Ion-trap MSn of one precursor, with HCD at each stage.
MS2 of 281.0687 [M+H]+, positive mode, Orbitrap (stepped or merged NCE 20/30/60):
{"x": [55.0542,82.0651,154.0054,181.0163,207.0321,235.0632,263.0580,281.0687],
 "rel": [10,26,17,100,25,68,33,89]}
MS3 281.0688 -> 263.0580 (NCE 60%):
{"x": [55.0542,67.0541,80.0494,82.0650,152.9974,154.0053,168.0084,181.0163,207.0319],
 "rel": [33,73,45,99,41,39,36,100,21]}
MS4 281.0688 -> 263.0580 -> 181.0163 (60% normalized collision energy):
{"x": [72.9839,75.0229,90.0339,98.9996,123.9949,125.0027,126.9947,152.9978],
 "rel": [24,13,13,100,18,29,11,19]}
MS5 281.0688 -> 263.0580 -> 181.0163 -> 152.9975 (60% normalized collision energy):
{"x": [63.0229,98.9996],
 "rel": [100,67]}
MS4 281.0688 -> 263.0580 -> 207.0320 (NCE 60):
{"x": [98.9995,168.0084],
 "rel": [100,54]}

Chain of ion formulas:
C13H14ClN2O3+ -(H2O)-> C13H12ClN2O2+ -(C5H6O)-> C8H6ClN2O+ -(CH2N)-> C7H4ClNO+
C13H14ClN2O3+ -(H2O)-> C13H12ClN2O2+ -(C3H4O)-> C10H8ClN2O+
- Molecular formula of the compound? C13H13ClN2O3
- What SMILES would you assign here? O=C(O)C1CCN(c2noc3ccc(Cl)cc23)CC1
- Proper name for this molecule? 1-(5-chloro-1,2-benzoxazol-3-yl)piperidine-4-carboxylic acid
